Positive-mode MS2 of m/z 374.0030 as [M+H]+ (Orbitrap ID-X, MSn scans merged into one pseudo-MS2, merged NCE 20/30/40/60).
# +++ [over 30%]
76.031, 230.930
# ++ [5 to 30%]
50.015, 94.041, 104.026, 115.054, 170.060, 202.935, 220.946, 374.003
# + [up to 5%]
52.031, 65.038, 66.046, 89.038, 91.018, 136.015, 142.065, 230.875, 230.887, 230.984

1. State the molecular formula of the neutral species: C17H12INO
2. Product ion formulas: 230.930 C7H4IO+, 202.935 C6H4I+, 170.060 C11H8NO+, 104.026 C7H4O+, 76.031 C6H4+, 50.015 C4H2+
3. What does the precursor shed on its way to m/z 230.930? C10H9N
4. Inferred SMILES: O=C(c1ccc(I)cc1)c1c[nH]cc1-c1ccccc1
5. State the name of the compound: (4-iodophenyl)(4-phenyl-1H-pyrrol-3-yl)methanone
